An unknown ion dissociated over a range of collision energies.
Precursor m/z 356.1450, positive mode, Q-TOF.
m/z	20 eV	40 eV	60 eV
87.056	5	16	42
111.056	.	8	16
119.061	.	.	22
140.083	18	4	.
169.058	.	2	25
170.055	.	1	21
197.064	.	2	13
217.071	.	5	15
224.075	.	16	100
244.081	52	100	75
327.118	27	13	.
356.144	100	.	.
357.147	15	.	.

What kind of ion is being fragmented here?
[M+H]+
Top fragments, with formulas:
327.118 C13H14F3N6O+; 244.081 C9H9F3N5+; 217.071 C8H8F3N4+; 140.083 C6H10N3O+; 111.056 C5H7N2O+; 87.056 C3H7N2O+
Which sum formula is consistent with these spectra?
C14H16F3N7O
Which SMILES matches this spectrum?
C(F)(F)(F)c1nnc2c(C)c(C)c(N3CC(N4CCNC4=O)C3)nn12
Annotated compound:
1-{1-[7,8-dimethyl-3-(trifluoromethyl)-[1,2,4]triazolo[4,3-b]pyridazin-6-yl]azetidin-3-yl}imidazolidin-2-one
